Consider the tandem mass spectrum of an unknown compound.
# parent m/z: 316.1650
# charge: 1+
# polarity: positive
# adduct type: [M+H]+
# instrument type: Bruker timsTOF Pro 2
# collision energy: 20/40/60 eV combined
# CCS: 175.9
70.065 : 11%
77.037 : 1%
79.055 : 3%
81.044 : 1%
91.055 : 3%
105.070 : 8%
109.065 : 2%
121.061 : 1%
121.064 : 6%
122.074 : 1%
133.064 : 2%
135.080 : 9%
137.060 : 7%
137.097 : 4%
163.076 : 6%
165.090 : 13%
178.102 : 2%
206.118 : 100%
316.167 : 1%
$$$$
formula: C17H21N3O3
smiles: COc1ccc2c(c1)OCCN(C(C)c1nc(C3CC3)no1)C2
